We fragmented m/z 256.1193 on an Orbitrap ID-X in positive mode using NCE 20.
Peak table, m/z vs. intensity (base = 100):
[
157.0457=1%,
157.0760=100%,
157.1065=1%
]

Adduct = [M+H]+
Candidate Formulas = C13H13N5O (+0.1 ppm), C9H18FNO6 (+0.8 ppm), C13H21NS2 (+1.9 ppm), C10H22FNOS2 (-2.6 ppm), C10H14FN5O2 (-4.4 ppm)
Formula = C13H13N5O
Rdbe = 10
Smiles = OCc1cn(Cc2ccc(-n3cccn3)cc2)nn1
